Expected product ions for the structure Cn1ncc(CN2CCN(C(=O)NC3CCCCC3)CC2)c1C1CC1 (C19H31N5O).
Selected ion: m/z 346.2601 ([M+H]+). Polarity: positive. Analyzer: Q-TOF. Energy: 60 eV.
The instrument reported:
mass,Int.,ion
135.0921,100,C8H11N2+
119.0608,81,C7H7N2+
94.0655,60,C6H8N+
120.0682,46,C7H8N2+
93.0579,39,C6H7N+
108.0813,31,C7H10N+
77.0393,29,
106.0655,24,C7H8N+
105.0455,22,C6H5N2+
91.0548,20,
80.0501,17,C5H6N+
107.0732,15,C7H9N+
92.0513,12,C6H6N+
79.0548,11,C6H7+
107.0607,11,C6H7N2+
133.0767,8,C8H9N2+
67.0550,7,C5H7+
118.0633,6,
117.0576,5,C8H7N+
